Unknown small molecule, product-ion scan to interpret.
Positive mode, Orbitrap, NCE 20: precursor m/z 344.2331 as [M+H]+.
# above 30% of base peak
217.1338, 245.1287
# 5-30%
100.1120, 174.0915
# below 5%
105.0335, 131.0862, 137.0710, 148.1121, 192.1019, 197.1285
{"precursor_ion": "C20H30N3O2+", "fragments": "245.1287 C14H17N2O2+; 217.1338 C13H17N2O+; 197.1285 C10H17N2O2+; 174.0915 C11H12NO+; 100.1120 C6H14N+", "formula": "C20H29N3O2", "groups": "amide, urea, benzene ring, piperidine, pyrrolidine", "smiles": "CC(NC(=O)N1CCCC1c1ccccc1)C(=O)N1CCCCC1C"}
